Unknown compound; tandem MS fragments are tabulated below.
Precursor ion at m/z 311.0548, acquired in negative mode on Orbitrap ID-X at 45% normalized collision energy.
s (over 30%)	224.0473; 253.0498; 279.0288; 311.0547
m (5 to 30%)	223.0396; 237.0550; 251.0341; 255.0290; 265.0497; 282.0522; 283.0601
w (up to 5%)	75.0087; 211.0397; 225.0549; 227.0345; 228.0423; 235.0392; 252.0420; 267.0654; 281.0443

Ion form [M-H]-; neutral M computed as 311.0548 + 1.0073 = 312.0621.
39 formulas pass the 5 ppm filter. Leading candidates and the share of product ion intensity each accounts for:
C9H13F5O6 -3.7 ppm, 99%
C17H12O6 -4.2 ppm, 100%
C8H14FN4O6P -4.6 ppm, 100%
Candidate C17H12O6 preferred (-4.2 ppm, RDBE 12); candidates such as C8H14FN4O6P achieve the same coverage only with more heteroatom kinds.
MS2 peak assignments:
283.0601 C16H11O5-, loss of carbon monoxide (CO)
282.0522 C16H10O5-, loss of CHO
279.0288 C16H7O5-, loss of methanol (CH4O)
265.0497 C16H9O4-, loss of formic acid (or H2O + CO) (CH2O2)
255.0290 C14H7O5-, loss of C3H4O
253.0498 C15H9O4-, loss of C2H2O2
251.0341 C15H7O4-, loss of C2H4O2
224.0473 C14H8O3-, loss of C3H3O3
223.0396 C14H7O3-, loss of C3H4O3
Which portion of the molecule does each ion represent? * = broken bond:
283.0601 *C(=O)c1c(O)cc2c(c1C)C(=O)c1c(O)cccc1C2=O
282.0522 *C(=O)c1c(O)cc2c(c1C)C(=O)c1c(O)cccc1C2=O
279.0288 *C(=O)c1c(O)cc2c(c1C)C(=O)c1c(O)cccc1C2=O
253.0498 *c1c(O)cc2c(c1C)C(=O)c1c(O)cccc1C2=O
What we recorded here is aloesaponarin I, with formula C17H12O6 and SMILES COC(=O)c1c(O)cc2c(c1C)C(=O)c1c(O)cccc1C2=O.
Biosynthetic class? Polyketides > Polycyclic aromatic polyketides
Known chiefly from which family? Asphodelaceae
